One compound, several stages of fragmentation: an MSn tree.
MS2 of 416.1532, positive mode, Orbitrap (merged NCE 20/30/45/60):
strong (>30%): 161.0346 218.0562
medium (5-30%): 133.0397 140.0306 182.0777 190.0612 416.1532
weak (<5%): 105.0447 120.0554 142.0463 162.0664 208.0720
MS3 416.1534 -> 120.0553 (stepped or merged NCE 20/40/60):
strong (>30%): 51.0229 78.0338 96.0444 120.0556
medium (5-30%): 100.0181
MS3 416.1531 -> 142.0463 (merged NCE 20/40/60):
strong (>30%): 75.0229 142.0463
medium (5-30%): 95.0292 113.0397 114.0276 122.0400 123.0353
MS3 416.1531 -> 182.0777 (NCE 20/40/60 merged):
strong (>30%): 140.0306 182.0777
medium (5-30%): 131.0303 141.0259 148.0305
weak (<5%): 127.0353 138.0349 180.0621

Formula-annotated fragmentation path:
C20H20F2N5O3+ -(C13H14N4O3)-> C7H6F2N+
C20H20F2N5O3+ -(C10H10N4O3)-> C10H10F2N+
Question: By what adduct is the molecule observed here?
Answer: [M+H]+
Question: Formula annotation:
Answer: C20H19F2N5O3
Question: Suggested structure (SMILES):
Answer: Cn1c(=O)c2cc(C(=O)NC3CCN(c4ccc(F)cc4F)C3)cnc2n(C)c1=O
